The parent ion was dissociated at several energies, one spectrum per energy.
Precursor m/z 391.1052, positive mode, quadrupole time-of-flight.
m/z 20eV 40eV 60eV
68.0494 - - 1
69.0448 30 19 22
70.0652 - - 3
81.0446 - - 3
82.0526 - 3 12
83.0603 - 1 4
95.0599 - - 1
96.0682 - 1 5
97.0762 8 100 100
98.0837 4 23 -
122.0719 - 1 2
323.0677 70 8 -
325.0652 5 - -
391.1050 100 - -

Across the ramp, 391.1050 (C15H18F3N4O3S+) is the base peak at the low end and 97.0762 (C5H9N2+) at the high end.
{"adduct": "[M+H]+", "fragments": "323.0677 C12H14F3N2O3S+, 98.0837 C5H10N2+, 97.0762 C5H9N2+, 82.0526 C4H6N2+, 69.0448 C3H5N2+", "formula": "C15H17F3N4O3S", "name": "2-(1H-imidazol-2-yl)-1-methyl-4-[2-(trifluoromethoxy)benzenesulfonyl]piperazine", "smiles": "CN1CCN(S(=O)(=O)c2ccccc2OC(F)(F)F)CC1c1ncc[nH]1"}
